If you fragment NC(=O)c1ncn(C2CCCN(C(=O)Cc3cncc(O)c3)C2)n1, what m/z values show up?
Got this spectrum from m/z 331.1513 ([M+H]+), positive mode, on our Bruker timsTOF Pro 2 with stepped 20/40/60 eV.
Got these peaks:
331.152 [100] = C15H19N6O3+
84.081 [58] = C5H10N+
219.113 [26] = C12H15N2O2+
136.040 [23] = C7H6NO2+
108.045 [12] = C6H6NO+
288.146 [11] = C14H18N5O2+
196.120 [4] = C8H14N5O+
80.050 [2] = C5H6N+
